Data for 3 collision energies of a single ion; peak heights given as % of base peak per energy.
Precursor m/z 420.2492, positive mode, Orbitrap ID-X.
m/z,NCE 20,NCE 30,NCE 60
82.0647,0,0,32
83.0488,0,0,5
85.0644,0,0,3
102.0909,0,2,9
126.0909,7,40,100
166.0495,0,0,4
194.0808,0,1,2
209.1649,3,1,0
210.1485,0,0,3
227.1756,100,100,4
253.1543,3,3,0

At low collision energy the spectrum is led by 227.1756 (C12H23N2O2+); at high energy, 126.0909 (C7H12NO+) takes over.
Question: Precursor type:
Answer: [M+H]+
Question: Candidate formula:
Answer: C22H33N3O5
Question: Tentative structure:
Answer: CCOC(=O)c1c(C)[nH]c(C(=O)N2CCC(CC(=O)NCC3CCCO3)CC2)c1C
